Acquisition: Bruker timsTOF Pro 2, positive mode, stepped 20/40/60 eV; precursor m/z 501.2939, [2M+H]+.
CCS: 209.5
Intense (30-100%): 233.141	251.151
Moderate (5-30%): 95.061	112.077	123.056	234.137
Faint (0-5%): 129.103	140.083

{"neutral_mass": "250.1430", "formula": "C12H18N4O2", "precursor_ion": "C24H37N8O4+", "fragments": "251.151 C12H19N4O2+, 233.141 C12H17N4O+, 129.103 C6H13N2O+, 123.056 C6H7N2O+, 112.077 C6H10NO+, 95.061 C5H7N2+", "smiles": "Cc1cc(CC(=O)NC2CCC(=O)NC2C)n[nH]1", "name": "2-(5-methyl-1H-pyrazol-3-yl)-N-(2-methyl-6-oxopiperidin-3-yl)acetamide"}
